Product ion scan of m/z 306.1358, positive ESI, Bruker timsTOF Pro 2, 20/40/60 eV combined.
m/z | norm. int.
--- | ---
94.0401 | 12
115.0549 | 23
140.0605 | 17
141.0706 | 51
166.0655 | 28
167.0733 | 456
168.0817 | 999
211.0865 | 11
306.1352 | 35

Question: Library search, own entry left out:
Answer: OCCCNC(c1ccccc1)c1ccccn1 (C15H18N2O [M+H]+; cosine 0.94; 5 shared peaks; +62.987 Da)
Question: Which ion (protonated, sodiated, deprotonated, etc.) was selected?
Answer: [M+H]+
Question: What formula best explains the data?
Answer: C17H15N5O
Question: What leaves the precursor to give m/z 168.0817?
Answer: C5H6N4O
Question: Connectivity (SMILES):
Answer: Nc1nccnc1C(=O)NC(c1ccccc1)c1cccnc1
